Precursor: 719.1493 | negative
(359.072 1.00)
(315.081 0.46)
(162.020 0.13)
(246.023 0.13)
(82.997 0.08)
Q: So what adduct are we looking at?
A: [2M-H]-
Q: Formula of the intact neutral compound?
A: C17H16N2O5S
Q: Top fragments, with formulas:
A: 82.997 C4H3S-
Q: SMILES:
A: O=C(Nc1cccc(C(=O)N2CCOCC2C(=O)O)c1)c1cccs1
Q: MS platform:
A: Bruker timsTOF Pro 2
Q: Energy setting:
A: 20/40/60 eV combined
Q: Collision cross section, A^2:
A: 246.6
